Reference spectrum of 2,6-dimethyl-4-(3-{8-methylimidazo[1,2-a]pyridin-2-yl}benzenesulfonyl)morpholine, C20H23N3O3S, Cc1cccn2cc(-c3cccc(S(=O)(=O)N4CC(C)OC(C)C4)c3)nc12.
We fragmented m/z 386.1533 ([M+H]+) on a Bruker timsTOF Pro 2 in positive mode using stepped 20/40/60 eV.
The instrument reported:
**major (> 30 %)** 207.0928 / 208.1006 / 386.1553
**moderate (5–30 %)** 289.0650
**minor (≤ 5 %)** 206.0847 / 273.0704
Collision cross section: 201.8
